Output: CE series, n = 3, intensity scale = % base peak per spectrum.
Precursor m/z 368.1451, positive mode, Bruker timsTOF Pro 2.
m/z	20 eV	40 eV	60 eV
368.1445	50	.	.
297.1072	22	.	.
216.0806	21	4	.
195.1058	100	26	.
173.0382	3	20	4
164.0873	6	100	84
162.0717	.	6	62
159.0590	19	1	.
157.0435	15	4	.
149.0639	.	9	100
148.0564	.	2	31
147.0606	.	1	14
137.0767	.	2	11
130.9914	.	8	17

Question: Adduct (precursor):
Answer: [M+H]+
Question: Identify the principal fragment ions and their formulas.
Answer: 173.0382 C6H9N2O2S+, 164.0873 C10H11FN+, 162.0717 C10H9FN+, 157.0435 C6H9N2OS+, 148.0564 C9H7FN+, 147.0606 C10H8F+, 137.0767 C9H10F+, 130.9914 C3H3N2O2S+
Question: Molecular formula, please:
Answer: C17H22FN3O3S
Question: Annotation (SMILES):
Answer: Cc1cc(C2CN(S(=O)(=O)c3cn(C(C)C)cn3)CCO2)ccc1F
Question: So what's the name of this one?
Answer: 2-(4-fluoro-3-methylphenyl)-4-{[1-(propan-2-yl)-1H-imidazol-4-yl]sulfonyl}morpholine
